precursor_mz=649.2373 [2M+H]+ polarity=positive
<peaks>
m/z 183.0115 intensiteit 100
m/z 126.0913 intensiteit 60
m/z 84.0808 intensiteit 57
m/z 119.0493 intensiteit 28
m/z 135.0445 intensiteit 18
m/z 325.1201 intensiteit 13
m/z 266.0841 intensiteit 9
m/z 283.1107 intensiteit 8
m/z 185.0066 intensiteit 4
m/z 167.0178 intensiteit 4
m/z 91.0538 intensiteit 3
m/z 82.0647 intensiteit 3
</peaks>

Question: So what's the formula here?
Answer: C15H20N2O4S
Question: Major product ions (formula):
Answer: 325.1201 C15H21N2O4S+; 183.0115 C8H7O3S+; 126.0913 C7H12NO+; 119.0493 C8H7O+; 84.0808 C5H10N+
Question: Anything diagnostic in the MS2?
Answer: 91.0538 = benzyl/tropylium, 84.0808 = tetrahydropyridinium (piperidine type)
Question: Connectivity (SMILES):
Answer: CC(=O)N1CCC(NS(=O)(=O)c2ccc3c(c2)CCO3)CC1
Question: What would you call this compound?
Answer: N-(1-acetylpiperidin-4-yl)-2,3-dihydro-1-benzofuran-5-sulfonamide
Question: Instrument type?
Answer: Bruker timsTOF Pro 2
Question: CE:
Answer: 60 eV
Question: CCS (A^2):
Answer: 241.7
